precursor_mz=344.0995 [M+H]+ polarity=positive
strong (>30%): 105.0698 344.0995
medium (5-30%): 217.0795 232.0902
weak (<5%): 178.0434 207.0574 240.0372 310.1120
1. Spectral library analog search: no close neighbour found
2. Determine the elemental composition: C16H17N5S2
3. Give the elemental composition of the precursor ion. C16H18N5S2+
4. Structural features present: thioether, benzene ring, pyrimidine
5. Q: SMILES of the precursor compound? c1(CSc2ncccn2)nnc(SC)n1CCc1ccccc1
6. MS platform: Orbitrap ID-X
7. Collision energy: NCE 20%
